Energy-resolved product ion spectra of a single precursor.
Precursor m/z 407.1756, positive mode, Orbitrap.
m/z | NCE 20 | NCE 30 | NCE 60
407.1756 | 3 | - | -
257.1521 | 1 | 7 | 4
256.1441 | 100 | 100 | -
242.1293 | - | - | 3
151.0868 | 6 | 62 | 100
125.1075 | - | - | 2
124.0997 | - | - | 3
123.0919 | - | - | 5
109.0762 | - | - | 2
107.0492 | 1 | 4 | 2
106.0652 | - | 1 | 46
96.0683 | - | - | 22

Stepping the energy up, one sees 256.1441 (C15H18N3O+) lose its lead to 151.0868 (C8H11N2O+).
How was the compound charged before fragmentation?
[M+H]+
MS2 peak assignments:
256.1441 C15H18N3O+; 151.0868 C8H11N2O+; 106.0652 C7H8N+; 96.0683 C5H8N2+
Which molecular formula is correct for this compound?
C19H26N4O4S
Give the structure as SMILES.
CCCc1cc(C(=O)Nc2ccc(CS(=O)(=O)N3CCOCC3)cc2)n(C)n1
